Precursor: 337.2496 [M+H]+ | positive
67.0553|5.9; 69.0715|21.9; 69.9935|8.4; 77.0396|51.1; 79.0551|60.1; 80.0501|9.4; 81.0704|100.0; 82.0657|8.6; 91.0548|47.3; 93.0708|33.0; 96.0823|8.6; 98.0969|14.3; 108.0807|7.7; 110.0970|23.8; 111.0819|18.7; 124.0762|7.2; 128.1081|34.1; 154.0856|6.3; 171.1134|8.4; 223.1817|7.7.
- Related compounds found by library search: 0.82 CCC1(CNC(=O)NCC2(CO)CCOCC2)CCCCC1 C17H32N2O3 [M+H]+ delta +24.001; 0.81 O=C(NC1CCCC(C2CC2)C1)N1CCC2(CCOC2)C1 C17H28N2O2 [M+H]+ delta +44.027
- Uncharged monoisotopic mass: 336.2413
- Formula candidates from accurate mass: C16H33FN2O4 (-0.3 ppm), C19H32N2O3 (+3.1 ppm), C17H29FN6 (-4.3 ppm), C14H30F2N6O (-7.7 ppm); 16 CHNOPSFCl formulas within 10 ppm
- Proposed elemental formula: C19H32N2O3
- Any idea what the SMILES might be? CC(C(=O)NCC1(CNC(=O)C(C)C2CC2)CCOCC1)C1CC1
- Which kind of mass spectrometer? Bruker timsTOF Pro 2
- Collision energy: 60 eV
- CCS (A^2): 185.4
